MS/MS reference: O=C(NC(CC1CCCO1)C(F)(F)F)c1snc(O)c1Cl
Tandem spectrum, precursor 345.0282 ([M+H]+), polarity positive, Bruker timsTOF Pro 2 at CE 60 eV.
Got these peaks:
{"masses": [79.055, 83.030, 85.046, 87.972, 90.941, 109.046, 118.936, 127.036, 129.052, 135.963, 161.942],
 "heights": [3, 4, 6, 4, 46, 31, 33, 19, 9, 12, 100],
 "ann": ["", "", "", "", "", "", "", "C4H6F3O+", "", "", ""]}
